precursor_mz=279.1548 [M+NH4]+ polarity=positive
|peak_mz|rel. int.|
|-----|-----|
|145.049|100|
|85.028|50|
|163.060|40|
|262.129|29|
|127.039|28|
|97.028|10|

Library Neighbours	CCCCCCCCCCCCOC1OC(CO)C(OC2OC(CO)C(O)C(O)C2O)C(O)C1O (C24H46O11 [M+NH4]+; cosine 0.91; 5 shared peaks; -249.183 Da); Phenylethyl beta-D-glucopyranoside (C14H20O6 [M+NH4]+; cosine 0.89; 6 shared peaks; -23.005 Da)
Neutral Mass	261.1212
Candidate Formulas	C11H19NO6 (-1.0 ppm), C7H15F4N5O (-1.1 ppm), C10H14F3N5 (+3.2 ppm), C12H20FNO2S (+4.2 ppm), C12H23NOS2 (-4.3 ppm); 7 CHNOPSFCl formulas within 5 ppm
Formula	C11H19NO6
Fragments	163.060 C6H11O5+; 145.049 C6H9O4+; 85.028 C4H5O2+
Groups	alcohol, nitrile, glycoside
Smiles	CC(C#N)C(C)OC1OC(CO)C(O)C(O)C1O
Instrument	Orbitrap ID-X
Collision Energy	NCE 15%
